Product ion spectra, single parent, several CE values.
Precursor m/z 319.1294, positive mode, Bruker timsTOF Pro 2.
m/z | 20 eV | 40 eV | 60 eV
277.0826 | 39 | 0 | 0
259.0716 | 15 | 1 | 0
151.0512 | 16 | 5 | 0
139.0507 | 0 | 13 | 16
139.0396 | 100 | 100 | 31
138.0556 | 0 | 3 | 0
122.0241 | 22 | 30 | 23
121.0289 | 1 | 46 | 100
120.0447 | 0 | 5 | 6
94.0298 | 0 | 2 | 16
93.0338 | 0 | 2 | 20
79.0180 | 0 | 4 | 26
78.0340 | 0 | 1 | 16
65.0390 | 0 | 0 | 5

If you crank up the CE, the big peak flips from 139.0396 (C7H7O3+) to 121.0289 (C7H5O2+).
The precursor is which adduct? [M+H]+. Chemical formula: C16H18N2O5. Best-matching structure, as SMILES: Cc1oc(CNC(=O)c2ccc(OC(C)C)nc2)cc1C(=O)O.
